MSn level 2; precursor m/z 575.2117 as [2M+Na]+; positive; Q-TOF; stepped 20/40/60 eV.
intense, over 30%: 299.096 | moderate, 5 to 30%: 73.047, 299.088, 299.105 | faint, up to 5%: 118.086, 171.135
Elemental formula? C14H16N2O4
Top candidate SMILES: c12cc(CCNC(=O)C3CCC(=O)N3)ccc1OCO2
Library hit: N-[2-(1,3-dioxaindan-5-yl)ethyl]-5-oxopyrrolidine-2-carboxamide
